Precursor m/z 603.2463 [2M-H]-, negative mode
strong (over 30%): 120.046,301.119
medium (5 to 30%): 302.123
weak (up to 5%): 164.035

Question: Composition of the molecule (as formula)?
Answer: C16H18N2O4
Question: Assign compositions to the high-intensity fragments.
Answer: 301.119 C16H17N2O4-; 120.046 C7H6NO-
Question: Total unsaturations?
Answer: 9
Question: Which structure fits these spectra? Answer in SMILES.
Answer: CCc1noc(CC)c1CNC(=O)c1cccc(C(=O)O)c1
Question: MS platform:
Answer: Bruker timsTOF Pro 2
Question: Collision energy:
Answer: 40 eV
Question: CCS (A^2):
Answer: 245.2
